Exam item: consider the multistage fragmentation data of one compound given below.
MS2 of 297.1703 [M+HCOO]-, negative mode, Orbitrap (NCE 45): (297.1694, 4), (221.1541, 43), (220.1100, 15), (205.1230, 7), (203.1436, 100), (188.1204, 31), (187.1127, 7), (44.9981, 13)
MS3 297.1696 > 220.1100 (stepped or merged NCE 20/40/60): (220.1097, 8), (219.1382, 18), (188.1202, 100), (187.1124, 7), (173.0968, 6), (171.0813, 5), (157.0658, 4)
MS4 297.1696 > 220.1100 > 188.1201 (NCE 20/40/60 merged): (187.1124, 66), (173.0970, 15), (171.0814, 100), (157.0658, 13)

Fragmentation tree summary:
C16H25O5- -(C3H9O2)-> C13H16O3- -(O2)-> C13H16O-
{"formula": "C15H24O3", "np_class": "Terpenoids; Sesquiterpenoids", "name": "2alpha,11-dihydroxy-6-oxodrim-7-ene", "smiles": "CC1=CC(=O)C2C(C)(C)CC(O)CC2(C)C1CO", "main_family": "Trichocomaceae"}
